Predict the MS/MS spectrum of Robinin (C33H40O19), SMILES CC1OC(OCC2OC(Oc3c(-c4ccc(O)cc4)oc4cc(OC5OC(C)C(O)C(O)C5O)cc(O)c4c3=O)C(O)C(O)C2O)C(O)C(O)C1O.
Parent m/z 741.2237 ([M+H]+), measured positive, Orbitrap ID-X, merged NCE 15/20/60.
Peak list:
strong (>30%): 287.0552 433.1130
medium (5-30%): 71.0487 85.0280 129.0542 595.1653
weak (<5%): 147.0647
